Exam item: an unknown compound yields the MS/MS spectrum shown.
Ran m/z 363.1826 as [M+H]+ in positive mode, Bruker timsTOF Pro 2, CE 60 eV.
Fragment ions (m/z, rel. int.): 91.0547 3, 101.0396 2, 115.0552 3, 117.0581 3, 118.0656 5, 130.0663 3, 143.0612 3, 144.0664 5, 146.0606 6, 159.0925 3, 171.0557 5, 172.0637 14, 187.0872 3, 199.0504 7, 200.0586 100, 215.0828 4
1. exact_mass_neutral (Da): 362.1743
2. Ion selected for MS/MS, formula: C21H23N4O2+
3. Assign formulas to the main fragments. 215.0828 C12H11N2O2+, 200.0586 C11H8N2O2+, 199.0504 C11H7N2O2+, 172.0637 C10H8N2O+, 171.0557 C10H7N2O+, 146.0606 C9H8NO+, 118.0656 C8H8N+, 117.0581 C8H7N+
4. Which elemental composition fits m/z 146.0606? C9H8NO+
5. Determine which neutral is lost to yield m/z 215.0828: C9H12N2
6. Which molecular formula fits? C21H22N4O2
7. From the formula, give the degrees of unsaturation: 13
8. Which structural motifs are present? amide; methoxy; aniline nitrogen; benzene ring; pyrazole
9. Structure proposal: COc1ccccc1-c1nn(C)cc1C(=O)N1CCN(C)c2ccccc21
